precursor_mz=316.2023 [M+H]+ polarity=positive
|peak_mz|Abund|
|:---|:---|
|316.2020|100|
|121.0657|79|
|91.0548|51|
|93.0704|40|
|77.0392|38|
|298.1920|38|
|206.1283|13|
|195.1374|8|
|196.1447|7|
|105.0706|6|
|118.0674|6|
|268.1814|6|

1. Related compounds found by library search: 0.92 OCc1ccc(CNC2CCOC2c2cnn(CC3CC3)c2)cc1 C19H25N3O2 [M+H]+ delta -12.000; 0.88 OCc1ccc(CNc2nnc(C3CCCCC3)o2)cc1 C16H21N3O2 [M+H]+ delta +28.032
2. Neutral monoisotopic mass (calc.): 315.1947
3. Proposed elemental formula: C18H25N3O2
4. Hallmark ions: 91.0548 = benzyl/tropylium; 77.0392 = phenyl
5. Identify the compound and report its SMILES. CC(C)n1cc(C2OCCC2NCc2ccc(CO)cc2)cn1
6. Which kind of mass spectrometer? Bruker timsTOF Pro 2
7. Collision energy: stepped 20/40/60 eV
8. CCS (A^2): 186.7
